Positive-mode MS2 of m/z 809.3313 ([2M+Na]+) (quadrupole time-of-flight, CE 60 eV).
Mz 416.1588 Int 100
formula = C22H23N3O4
fragments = 416.1588 C22H23N3NaO4+
